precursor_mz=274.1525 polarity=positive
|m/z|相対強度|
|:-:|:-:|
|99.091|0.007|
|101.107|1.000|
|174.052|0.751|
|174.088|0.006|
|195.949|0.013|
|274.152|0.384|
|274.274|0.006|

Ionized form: [M+H]+
Provide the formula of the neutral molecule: C13H18F3N3
Fragment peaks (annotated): 174.052 C8H7F3N+; 101.107 C5H13N2+
Propose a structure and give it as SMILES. CN1CCN(Cc2ccc(N)cc2C(F)(F)F)CC1
MS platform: Orbitrap ID-X
Energy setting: NCE 15
